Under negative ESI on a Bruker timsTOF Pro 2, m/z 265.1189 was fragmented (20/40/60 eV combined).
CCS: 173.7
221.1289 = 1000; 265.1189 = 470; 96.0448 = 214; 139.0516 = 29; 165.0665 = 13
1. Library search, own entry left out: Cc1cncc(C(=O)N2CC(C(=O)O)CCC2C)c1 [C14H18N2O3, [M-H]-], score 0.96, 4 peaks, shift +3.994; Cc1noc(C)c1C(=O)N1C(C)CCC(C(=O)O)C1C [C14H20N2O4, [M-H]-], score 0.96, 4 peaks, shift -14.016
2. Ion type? [M-H]-
3. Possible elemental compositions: C13H18N2O4 (-1.8 ppm), C14H19FN2S (+3.3 ppm), C14H14N6 (-6.8 ppm), C16H20ClF (+9.1 ppm), C11H23FN2S2 (-9.4 ppm); 17 CHNOPSFCl formulas within 10 ppm
4. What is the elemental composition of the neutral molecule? C13H18N2O4
5. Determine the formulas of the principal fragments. 221.1289 C12H17N2O2-; 96.0448 C5H6NO-
6. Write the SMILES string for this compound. Cc1noc(C)c1C(=O)N1CC(C(=O)O)CCC1C
